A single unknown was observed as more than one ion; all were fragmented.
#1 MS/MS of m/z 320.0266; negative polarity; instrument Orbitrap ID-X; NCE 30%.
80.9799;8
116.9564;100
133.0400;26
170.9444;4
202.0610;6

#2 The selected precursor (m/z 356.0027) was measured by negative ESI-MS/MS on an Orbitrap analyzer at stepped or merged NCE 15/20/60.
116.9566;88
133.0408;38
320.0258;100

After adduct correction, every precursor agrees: 321.0339 from 320.0266 as [M-H]-, 321.0333 from 356.0027 as [M+Cl]-.
Formula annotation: C14H12ClN3O2S
Peak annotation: from the [M+Cl]- precursor, 320.0258 C14H11ClN3O2S-, 133.0408 C7H5N2O-, 116.9566 C4H2ClS-
Please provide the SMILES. O=C(NCCn1cc(-c2ccoc2)cn1)c1ccc(Cl)s1
